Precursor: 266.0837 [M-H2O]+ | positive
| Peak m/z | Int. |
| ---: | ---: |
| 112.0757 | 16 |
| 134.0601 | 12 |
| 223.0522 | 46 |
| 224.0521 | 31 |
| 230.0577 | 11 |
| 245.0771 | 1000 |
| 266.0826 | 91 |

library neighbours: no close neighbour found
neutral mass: 284.0950
candidate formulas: C11H13F5N2O (0.0 ppm), C19H12N2O (-0.5 ppm), C11H22ClO4P (+1.4 ppm), C12H9FN8 (+4.9 ppm); 18 CHNOPSFCl formulas within 5 ppm
formula: C19H12N2O
instrument: Orbitrap ID-X
collision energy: NCE 15%
